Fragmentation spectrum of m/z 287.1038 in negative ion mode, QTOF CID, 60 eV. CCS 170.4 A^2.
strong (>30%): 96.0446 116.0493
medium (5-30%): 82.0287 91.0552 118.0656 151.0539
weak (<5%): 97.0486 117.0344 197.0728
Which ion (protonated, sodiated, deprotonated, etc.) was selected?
[M-H]-
Possible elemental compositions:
C15H16N2O4 (+0.2 ppm), C8H22ClN4O3P (-2.5 ppm), C12H17FN2O5 (-3.7 ppm), C16H12N6 (-4.4 ppm), C11H12N8O2 (+9.6 ppm); 37 CHNOPSFCl formulas within 10 ppm
Formula:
C15H16N2O4
Precursor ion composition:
C15H15N2O4-
Putative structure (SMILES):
C(=O)(NC(Cc1ccccc1)C(=O)O)c1oc(C)nc1C
Proposed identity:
(2R)-2-[(2,4-dimethyl-1,3-oxazol-5-yl)formamido]-3-phenylpropanoic acid
